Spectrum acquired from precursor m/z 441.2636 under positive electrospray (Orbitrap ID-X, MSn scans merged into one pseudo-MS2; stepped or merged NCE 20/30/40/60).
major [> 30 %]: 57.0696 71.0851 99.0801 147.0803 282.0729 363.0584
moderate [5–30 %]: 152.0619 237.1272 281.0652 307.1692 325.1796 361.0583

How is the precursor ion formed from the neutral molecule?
[M+H-H2O]+
MolecularFormula:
C27H38O6
Q: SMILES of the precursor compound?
C1CC2C3CCC4=CC(=O)C=CC4(C)C3C(O)CC2(C)C1(O)C(=O)COC(=O)CC(C)(C)C
Compound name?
prednisolone tebutate
